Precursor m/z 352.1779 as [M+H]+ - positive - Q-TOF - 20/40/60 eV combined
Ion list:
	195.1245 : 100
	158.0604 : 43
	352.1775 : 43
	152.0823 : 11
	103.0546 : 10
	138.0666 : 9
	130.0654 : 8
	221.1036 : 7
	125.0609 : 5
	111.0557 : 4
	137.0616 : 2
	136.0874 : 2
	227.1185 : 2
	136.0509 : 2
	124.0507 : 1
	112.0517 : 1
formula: C19H21N5O2
smiles: COc1cc(N2CCN(C(=O)c3cc4ccc(C)cc4[nH]3)CC2)ncn1
